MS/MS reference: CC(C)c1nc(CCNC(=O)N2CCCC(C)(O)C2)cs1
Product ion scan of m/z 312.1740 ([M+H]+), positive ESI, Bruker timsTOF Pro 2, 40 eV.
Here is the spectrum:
197.0754 = 100 C9H13N2OS+; 154.0692 = 92 C8H12NS+; 98.0972 = 30 C6H12N+; 139.0458 = 14 C7H9NS+; 142.0871 = 5 C7H12NO2+; 116.1076 = 3 C6H14NO+; 85.0111 = 3; 138.0382 = 3 C7H8NS+
